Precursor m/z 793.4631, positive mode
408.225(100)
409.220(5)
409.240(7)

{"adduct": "[2M+Na]+", "neutral_mass": "385.2365", "formula": "C22H31N3O3", "fragments": "408.225 C22H31N3NaO3+", "rdbe": "9", "instrument": "Bruker timsTOF Pro 2", "collision_energy": "40 eV", "ccs": "275.4"}
